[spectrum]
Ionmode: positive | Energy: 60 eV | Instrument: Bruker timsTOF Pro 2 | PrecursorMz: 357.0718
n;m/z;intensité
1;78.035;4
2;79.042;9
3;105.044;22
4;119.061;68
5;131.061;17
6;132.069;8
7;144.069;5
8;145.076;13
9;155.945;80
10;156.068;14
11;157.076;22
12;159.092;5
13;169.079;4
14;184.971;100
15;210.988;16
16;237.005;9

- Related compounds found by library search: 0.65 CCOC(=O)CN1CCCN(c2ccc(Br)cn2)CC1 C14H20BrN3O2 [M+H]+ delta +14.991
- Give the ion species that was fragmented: [M+H]+
- Predicted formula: C17H17BrN4
- Please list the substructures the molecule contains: pyridine, piperidine, aryl bromide
- Which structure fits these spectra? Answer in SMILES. Brc1cccnc1N1CCC(c2c[nH]c3ncccc23)CC1
